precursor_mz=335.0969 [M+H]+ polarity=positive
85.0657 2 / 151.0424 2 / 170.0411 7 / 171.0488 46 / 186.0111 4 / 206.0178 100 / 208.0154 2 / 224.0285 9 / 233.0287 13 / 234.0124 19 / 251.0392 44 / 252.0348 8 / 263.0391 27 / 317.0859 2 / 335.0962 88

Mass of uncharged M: 334.0884
Which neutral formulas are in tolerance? C7H17ClF2N8OS (-1.9 ppm), C9H15ClN8O4 (-2.6 ppm), C17H16ClFN2O2 (+3.6 ppm), C12H25Cl2O4P (+8.6 ppm), C10H12F6N4O2 (+9.5 ppm); 89 CHNOPSFCl formulas within 10 ppm
Neutral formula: C17H16ClFN2O2
Note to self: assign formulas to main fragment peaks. 251.0392 C12H9ClFN2O+, 206.0178 C11H6ClFN+, 171.0488 C11H6FN+
Structure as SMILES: O=C(NC1CCOCC1)c1ccc(-c2c(F)cccc2Cl)cn1
Instrument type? Bruker timsTOF Pro 2
Energy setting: 20/40/60 eV combined
